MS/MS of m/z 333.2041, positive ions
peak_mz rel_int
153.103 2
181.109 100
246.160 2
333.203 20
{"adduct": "[M+H]+", "neutral_mass": "332.1961", "formula": "C16H24N6O2", "name": "1-[(5-cyclohexyl-1,2,4-oxadiazol-3-yl)methyl]-3-[(1H-1,2,3-triazol-1-yl)methyl]pyrrolidin-3-ol", "smiles": "OC1(Cn2ccnn2)CCN(Cc2noc(C3CCCCC3)n2)C1", "instrument": "Bruker timsTOF Pro 2", "collision_energy": "20 eV", "ccs": "183.5"}
